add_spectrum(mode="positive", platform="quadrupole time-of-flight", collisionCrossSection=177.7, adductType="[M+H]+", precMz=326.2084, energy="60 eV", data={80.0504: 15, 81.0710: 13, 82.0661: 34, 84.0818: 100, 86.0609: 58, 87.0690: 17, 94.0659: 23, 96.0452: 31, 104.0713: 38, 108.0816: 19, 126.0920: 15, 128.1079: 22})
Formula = C16H27N3O4
Smiles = C1C(COCC(=O)N(C)C)OC(C)(C)CN1Cc1cnoc1C
Name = 2-({6,6-dimethyl-4-[(5-methyl-1,2-oxazol-4-yl)methyl]morpholin-2-yl}methoxy)-N,N-dimethylacetamide
